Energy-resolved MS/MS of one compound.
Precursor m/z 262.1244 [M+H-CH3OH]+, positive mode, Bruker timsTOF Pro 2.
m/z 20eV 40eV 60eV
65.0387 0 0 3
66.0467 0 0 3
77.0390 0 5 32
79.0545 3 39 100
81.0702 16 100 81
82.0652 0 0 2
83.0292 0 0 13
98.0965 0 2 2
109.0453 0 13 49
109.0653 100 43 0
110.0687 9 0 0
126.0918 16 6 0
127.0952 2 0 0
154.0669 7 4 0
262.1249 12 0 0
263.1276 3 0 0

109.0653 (C7H9O+) dominates at low energy and 79.0545 (C6H7+) at high energy.
Formula	C16H20FNO3
Name	methyl 2-[2-(2-fluorophenyl)acetamido]cyclohexane-1-carboxylate
Smiles	COC(=O)C1CCCCC1NC(=O)Cc1ccccc1F
